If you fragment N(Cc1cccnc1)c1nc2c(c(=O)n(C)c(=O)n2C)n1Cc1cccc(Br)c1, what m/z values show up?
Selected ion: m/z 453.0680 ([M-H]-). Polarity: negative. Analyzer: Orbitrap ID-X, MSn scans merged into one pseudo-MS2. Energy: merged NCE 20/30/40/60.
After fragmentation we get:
TALL [above 30% of base peak] at m/z 283.094	284.101.
MEDIUM [5-30%] at m/z 226.072	268.070	164.033	190.036	179.057	267.062	453.066	217.061	64.006.
